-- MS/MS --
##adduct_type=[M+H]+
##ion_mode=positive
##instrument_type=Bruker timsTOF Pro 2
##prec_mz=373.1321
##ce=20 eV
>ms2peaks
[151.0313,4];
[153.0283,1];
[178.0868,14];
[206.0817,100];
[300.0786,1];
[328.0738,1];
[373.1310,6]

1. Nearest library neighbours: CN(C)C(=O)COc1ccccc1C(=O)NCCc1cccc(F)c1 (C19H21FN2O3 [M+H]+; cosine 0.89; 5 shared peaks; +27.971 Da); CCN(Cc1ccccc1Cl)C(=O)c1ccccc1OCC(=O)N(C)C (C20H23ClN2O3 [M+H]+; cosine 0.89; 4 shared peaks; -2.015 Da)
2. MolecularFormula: C20H21ClN2O3
3. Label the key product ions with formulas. 206.0817 C11H12NO3+, 178.0868 C10H12NO2+, 151.0313 C9H8Cl+
4. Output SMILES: CN(C)C(=O)COc1ccccc1C(=O)NC1CC1c1ccc(Cl)cc1
